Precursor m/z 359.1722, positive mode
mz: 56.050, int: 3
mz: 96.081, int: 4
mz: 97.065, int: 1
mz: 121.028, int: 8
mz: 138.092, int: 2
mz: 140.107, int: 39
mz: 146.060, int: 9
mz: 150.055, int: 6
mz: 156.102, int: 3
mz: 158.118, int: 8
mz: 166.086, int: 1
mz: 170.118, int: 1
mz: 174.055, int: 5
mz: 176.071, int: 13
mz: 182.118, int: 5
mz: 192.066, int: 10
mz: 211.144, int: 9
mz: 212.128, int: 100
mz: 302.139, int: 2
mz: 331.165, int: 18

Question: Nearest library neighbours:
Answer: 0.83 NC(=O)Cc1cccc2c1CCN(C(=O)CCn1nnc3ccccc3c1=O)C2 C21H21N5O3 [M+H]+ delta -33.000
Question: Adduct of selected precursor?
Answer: [M+H]+
Question: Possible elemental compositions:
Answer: C19H18N8 (-1.4 ppm), C18H22N4O4 (+2.3 ppm), C14H30O8S (-3.4 ppm); 31 CHNOPSFCl formulas within 5 ppm
Question: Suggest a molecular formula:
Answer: C18H22N4O4
Question: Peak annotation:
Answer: 212.128 C11H18NO3+, 158.118 C8H16NO2+, 150.055 C8H8NO2+, 146.060 C9H8NO+, 140.107 C8H14NO+
Question: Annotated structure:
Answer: C1CCN(C(=O)CCn2nnc3ccccc3c2=O)CC1CCC(=O)O
Question: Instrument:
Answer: Orbitrap ID-X
Question: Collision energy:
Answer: 20% (normalized)
